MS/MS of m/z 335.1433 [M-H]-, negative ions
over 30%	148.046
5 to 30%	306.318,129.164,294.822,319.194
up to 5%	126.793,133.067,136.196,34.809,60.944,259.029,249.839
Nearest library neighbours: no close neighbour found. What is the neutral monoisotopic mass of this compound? 336.1508. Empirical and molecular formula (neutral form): C17H24N2O3S. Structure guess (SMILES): Cc1ccccc1C(NC(=O)N1CCCS(=O)(=O)CC1)C1CC1. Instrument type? Bruker timsTOF Pro 2. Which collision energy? 40 eV. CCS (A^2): 189.0.
